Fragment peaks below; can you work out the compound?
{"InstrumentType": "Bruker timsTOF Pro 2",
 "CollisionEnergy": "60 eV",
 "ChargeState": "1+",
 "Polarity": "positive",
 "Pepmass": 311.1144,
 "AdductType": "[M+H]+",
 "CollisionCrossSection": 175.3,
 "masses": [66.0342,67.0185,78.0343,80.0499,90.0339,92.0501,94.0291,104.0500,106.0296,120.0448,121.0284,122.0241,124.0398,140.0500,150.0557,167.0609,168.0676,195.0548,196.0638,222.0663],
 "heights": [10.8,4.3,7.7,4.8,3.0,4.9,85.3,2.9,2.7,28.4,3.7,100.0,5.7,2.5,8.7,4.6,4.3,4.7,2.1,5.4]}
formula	C16H14N4O3
smiles	CCOc1ncccc1C(=O)Nc1ccc(-c2nnco2)cc1
